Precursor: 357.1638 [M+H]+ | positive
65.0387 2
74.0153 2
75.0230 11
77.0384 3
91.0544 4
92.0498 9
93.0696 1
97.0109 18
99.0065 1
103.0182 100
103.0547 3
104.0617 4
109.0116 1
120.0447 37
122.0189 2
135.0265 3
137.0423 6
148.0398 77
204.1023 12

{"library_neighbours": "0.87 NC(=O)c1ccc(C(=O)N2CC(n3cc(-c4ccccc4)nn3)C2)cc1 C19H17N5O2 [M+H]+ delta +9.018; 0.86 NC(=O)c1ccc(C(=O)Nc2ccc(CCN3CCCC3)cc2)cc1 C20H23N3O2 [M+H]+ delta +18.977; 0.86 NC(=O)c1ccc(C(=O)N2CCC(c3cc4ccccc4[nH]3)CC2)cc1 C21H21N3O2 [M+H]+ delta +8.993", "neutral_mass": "356.1558", "formula": "C20H24N2O2S", "fragments": "148.0398 C8H6NO2+; 120.0447 C7H6NO+; 103.0182 C7H3O+", "smiles": "CC(C)(C)NC(=O)c1ccc(C(=O)N2CCCC2c2cccs2)cc1", "instrument": "Bruker timsTOF Pro 2", "collision_energy": "60 eV", "ccs": "190.7"}
